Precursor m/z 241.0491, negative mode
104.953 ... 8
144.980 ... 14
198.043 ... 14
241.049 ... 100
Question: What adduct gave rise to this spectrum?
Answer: [M-H]-
Question: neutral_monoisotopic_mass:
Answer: 242.0571
Question: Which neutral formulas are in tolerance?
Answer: C7H15FN2O2S2 (+2.0 ppm), C9H11ClN4O2 (-2.8 ppm), C12H9F3O2 (+3.8 ppm); 14 CHNOPSFCl formulas within 5 ppm
Question: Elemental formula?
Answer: C9H11ClN4O2
Question: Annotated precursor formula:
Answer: C9H10ClN4O2-
Question: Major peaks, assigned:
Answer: 198.043 C8H9ClN3O-; 144.980 C4H2ClN2O2-
Question: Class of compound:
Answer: Pyrimidines and pyrimidine derivatives
Question: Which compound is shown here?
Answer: Tipiracil
Question: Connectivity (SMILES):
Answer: N=C1CCCN1Cc1nc(O)nc(O)c1Cl
Question: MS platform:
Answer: Orbitrap ID-X
Question: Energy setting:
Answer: NCE 20%
